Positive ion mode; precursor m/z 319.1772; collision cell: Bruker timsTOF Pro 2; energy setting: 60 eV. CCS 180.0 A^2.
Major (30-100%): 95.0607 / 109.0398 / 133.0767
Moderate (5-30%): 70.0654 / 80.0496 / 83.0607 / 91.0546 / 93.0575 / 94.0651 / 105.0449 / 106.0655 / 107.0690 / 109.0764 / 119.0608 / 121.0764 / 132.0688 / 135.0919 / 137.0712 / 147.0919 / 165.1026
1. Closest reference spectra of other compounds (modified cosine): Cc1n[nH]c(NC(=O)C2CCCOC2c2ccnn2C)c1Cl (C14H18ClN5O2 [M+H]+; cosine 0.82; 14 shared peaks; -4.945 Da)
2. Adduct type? [M+H]+
3. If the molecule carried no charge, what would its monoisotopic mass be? 318.1692
4. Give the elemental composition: C16H22N4O3
5. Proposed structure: Cn1nccc1C1OCCCC1C(=O)N1CC(=O)N(C2CC2)C1
